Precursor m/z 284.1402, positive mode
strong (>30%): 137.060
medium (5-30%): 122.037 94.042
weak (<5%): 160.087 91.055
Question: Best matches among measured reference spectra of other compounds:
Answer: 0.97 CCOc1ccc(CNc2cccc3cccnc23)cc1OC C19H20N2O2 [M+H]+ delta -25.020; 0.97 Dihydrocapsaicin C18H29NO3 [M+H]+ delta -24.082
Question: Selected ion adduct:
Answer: [M+H]+
Question: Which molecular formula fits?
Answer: C16H17N3O2
Question: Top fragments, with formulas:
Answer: 137.060 C8H9O2+
Question: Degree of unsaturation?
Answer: 10
Question: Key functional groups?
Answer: phenol, methoxy, nitrile, benzene ring, pyridine
Question: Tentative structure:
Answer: COc1ccc(CN(C)c2nc(C)ccc2C#N)cc1O
Question: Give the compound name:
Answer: 2-{[(3-hydroxy-4-methoxyphenyl)methyl](methyl)amino}-6-methylpyridine-3-carbonitrile
Question: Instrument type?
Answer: Bruker timsTOF Pro 2
Question: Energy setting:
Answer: 40 eV
Question: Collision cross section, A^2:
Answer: 165.9
